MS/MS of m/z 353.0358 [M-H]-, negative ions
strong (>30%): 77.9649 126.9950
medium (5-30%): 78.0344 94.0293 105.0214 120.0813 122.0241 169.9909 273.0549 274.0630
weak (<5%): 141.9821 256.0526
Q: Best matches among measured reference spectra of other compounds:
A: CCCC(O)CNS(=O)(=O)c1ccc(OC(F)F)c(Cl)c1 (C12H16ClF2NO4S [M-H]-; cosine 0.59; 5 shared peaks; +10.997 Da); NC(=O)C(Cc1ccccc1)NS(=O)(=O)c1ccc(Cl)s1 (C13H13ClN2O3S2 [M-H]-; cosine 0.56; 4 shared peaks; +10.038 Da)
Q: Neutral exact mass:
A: 354.0441
Q: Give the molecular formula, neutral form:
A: C15H15ClN2O4S
Q: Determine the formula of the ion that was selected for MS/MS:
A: C15H14ClN2O4S-
Q: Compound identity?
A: Xipamide
Q: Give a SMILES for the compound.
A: Oc1cc(Cl)c(S(N)(=O)=O)cc1C(=O)Nc1c(C)cccc1C
Q: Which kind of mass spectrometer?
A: Orbitrap ID-X
Q: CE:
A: 60% (normalized)
